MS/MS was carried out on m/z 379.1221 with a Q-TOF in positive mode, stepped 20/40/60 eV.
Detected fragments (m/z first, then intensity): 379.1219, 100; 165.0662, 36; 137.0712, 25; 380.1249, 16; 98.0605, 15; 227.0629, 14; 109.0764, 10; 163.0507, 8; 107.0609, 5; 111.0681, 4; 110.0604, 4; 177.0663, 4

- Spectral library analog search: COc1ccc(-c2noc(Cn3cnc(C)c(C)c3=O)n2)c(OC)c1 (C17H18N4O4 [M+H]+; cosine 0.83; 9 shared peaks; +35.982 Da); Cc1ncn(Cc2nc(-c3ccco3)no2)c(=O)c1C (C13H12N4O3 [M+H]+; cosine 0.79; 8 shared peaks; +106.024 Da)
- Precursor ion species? [M+H]+
- Candidate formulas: C13H28Cl2N2O4S (+0.4 ppm), C10H16F2N10O2S (+0.5 ppm), C17H22ClF3N2S (+1.0 ppm), C17H16F2N4O4 (+2.3 ppm); 142 CHNOPSFCl formulas within 10 ppm
- Suggest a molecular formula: C17H16F2N4O4
- Proposed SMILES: COc1cc(-c2noc(Cn3cnc(C)c(C)c3=O)n2)ccc1OC(F)F
